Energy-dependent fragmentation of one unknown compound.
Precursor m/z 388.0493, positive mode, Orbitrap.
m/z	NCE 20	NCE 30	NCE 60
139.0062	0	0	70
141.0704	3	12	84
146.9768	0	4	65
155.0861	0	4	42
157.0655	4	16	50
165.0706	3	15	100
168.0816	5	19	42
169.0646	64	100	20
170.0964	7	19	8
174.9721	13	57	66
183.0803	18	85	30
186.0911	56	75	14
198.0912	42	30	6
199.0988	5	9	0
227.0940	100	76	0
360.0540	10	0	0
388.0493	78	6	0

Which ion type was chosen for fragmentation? [M+H-H2O]+. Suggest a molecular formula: C20H17Cl2NO4. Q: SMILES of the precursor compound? O=C(COc1ccc(Cl)cc1Cl)NCC(O)c1ccc(-c2ccco2)cc1.
